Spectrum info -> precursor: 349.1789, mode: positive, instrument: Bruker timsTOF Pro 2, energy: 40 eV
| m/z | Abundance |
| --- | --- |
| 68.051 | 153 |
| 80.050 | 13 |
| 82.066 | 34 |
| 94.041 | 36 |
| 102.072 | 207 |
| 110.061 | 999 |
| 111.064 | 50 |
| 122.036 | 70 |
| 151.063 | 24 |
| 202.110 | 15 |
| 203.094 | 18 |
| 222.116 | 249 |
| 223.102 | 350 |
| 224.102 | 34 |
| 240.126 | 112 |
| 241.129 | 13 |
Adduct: [M+H]+
Composition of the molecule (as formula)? C16H21FN6O2
Assign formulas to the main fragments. 240.126 C10H15FN5O+, 222.116 C10H13FN5+, 102.072 C5H9FN+, 82.066 C5H8N+, 68.051 C4H6N+
Translate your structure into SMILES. Cc1noc(C)c1CN1CC(F)CC1CNC(=O)c1nccnc1N
